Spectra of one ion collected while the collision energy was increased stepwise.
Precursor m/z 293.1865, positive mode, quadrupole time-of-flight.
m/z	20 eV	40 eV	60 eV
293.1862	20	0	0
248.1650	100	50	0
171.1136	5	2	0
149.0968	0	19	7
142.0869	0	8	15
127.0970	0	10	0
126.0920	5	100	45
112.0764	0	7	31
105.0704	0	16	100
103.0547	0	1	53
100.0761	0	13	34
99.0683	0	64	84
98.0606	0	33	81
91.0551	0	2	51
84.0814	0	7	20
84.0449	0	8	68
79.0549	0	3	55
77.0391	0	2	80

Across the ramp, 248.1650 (C15H22NO2+) is the base peak at the low end and 105.0704 (C8H9+) at the high end.
- What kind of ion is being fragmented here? [M+H]+
- Can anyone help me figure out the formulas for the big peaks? 248.1650 C15H22NO2+; 149.0968 C10H13O+; 142.0869 C7H12NO2+; 126.0920 C7H12NO+; 112.0764 C6H10NO+; 105.0704 C8H9+; 103.0547 C8H7+; 100.0761 C5H10NO+
- Suggest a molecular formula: C16H24N2O3
- Enter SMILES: Cc1ccc(C)c(OCCN2CCOC(C)C2C(N)=O)c1
